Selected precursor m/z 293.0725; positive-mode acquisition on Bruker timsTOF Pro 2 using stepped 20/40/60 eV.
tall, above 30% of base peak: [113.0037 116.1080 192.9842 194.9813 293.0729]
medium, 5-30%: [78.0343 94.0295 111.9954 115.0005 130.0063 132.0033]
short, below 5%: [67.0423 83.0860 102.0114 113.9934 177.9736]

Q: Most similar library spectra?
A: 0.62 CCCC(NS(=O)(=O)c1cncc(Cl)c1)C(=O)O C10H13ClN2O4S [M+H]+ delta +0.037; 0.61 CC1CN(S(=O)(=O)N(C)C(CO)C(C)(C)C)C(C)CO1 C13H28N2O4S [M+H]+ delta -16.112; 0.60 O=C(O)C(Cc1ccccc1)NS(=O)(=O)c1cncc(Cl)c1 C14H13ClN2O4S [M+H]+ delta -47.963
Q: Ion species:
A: [M+H]+
Q: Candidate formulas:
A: C11H17ClN2O3S (+1.3 ppm), C9H13F5N2OS (-5.7 ppm), C12H9F5N2O (+5.9 ppm); 56 CHNOPSFCl formulas within 10 ppm
Q: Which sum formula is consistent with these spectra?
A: C11H17ClN2O3S
Q: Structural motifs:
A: alcohol; sulfonamide; pyridine; aryl chloride
Q: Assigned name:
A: 5-chloro-N-(1-hydroxy-3-methylpentan-2-yl)pyridine-3-sulfonamide
Q: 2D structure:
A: c1(Cl)cncc(S(=O)(=O)NC(CO)C(C)CC)c1
